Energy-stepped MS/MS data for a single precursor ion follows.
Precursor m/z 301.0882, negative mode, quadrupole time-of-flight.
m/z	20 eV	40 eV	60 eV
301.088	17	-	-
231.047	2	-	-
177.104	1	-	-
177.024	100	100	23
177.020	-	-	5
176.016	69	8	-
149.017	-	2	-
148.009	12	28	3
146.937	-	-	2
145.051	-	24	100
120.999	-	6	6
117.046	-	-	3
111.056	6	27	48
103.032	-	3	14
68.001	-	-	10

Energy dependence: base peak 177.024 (C7H5N4S-) at low CE -> 145.051 (C7H5N4-) at high CE.
- Adduct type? [M-H]-
- What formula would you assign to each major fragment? 177.024 C7H5N4S-; 145.051 C7H5N4-; 111.056 C5H7N2O-; 68.001 C2N2O-
- Molecular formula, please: C13H14N6OS
- Resolved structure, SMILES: CC(C)c1nc(CSc2n[nH]c(-c3cccnc3)n2)no1
- Name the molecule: 3-[3-({[5-(propan-2-yl)-1,2,4-oxadiazol-3-yl]methyl}sulfanyl)-1H-1,2,4-triazol-5-yl]pyridine
